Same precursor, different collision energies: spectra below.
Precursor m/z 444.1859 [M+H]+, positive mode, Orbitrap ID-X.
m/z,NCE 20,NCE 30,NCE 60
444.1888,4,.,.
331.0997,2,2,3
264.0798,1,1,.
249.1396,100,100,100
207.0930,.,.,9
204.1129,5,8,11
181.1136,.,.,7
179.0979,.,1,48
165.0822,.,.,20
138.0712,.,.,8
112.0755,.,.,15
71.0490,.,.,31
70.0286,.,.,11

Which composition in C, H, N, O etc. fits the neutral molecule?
C22H26FN5O2S
Structure, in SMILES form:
O=C(Nc1ccc(SCCCC(=O)N2CCN(c3ccccc3F)CC2)nn1)C1CC1
